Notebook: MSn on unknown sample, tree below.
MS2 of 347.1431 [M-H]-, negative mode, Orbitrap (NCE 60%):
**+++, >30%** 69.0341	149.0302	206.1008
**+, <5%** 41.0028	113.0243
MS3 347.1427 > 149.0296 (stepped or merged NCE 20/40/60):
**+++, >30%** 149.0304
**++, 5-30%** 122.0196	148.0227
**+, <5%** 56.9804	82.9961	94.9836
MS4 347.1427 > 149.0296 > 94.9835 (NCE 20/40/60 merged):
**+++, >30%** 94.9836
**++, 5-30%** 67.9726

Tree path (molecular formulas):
C18H23N2O3S- -(C10H16NO3)-> C8H7NS- -(C4H6)-> C4HNS-
formula: C18H24N2O3S
smiles: CC(C)(C)C1CCc2c(sc(NC(=O)CCCC(=O)O)c2C#N)C1
